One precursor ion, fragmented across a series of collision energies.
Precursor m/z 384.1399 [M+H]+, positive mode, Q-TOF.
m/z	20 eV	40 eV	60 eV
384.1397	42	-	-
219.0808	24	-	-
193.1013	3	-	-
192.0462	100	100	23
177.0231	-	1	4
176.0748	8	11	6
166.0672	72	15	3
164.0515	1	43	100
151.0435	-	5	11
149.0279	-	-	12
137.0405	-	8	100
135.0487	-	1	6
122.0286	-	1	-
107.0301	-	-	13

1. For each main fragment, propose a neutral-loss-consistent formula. 192.0462 C10H7FNO2+, 176.0748 C7H14NO2S+, 166.0672 C9H9FNO+, 164.0515 C9H7FNO+
2. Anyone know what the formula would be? C17H22FN3O4S
3. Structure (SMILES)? COc1ccc(F)c2[nH]c(C(=O)NCC3CCN(S(C)(=O)=O)CC3)cc12
